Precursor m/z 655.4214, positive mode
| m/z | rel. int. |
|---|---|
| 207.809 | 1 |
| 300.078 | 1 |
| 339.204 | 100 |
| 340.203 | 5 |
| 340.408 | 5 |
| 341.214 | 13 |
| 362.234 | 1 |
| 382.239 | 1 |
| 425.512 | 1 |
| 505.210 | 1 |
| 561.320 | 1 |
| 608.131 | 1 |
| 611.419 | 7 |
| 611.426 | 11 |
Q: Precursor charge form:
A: [2M+Na]+
Q: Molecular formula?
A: C19H28N2O2
Q: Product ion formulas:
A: 339.204 C19H28N2NaO2+
Q: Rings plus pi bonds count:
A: 7
Q: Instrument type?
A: Bruker timsTOF Pro 2
Q: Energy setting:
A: 20 eV
Q: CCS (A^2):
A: 246.1
